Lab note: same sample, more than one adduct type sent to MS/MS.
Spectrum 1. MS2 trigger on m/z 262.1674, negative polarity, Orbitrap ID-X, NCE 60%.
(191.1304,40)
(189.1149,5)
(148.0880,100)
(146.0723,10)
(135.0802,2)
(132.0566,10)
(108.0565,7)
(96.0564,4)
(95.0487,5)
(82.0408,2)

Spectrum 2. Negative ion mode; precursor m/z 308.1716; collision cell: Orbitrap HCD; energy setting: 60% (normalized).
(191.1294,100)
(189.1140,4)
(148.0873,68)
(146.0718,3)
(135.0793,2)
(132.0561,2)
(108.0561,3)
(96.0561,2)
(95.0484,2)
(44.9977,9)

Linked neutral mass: 263.1747 from 262.1674 as [M-H]-; 263.1734 from 308.1716 as [M+HCOO]-
1. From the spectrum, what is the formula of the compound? C13H21N5O
2. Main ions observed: from the [M-H]- precursor, 191.1304 C10H15N4-; 148.0880 C8H10N3-; 146.0723 C8H8N3-; 132.0566 C7H6N3-; 108.0565 C5H6N3-
3. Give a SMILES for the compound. CCNC(=O)N1CC(c2n[nH]c(C)n2)C(C2CC2)C1
